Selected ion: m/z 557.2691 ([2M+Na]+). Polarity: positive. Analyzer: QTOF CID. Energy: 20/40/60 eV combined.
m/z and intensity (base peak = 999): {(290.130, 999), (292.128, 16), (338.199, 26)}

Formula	C13H21N3OS
